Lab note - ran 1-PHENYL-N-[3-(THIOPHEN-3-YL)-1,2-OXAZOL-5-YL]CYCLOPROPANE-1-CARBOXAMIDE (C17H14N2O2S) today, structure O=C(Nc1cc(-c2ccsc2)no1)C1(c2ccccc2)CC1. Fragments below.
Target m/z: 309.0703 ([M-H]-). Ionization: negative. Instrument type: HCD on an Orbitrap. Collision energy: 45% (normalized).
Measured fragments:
MAJOR (>30%): 41.9983 [CNO-], 142.0663 [C10H8N-], 200.0728
